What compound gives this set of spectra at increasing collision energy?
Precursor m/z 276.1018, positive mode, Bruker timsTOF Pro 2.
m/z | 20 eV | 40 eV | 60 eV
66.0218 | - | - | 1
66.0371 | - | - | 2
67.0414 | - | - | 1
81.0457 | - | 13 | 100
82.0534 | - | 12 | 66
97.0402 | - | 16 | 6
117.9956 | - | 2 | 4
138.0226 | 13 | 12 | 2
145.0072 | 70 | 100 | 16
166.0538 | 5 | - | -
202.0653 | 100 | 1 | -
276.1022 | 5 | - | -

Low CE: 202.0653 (C7H12N3O2S+) most intense. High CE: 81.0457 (C4H5N2+) most intense.
{"adduct": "[M+H]+", "fragments": "202.0653 C7H12N3O2S+; 145.0072 C4H5N2O2S+; 138.0226 C3H8NO3S+; 82.0534 C4H6N2+; 81.0457 C4H5N2+", "formula": "C10H17N3O4S", "smiles": "CCOC(=O)C(C)N(C)S(=O)(=O)c1cnn(C)c1"}
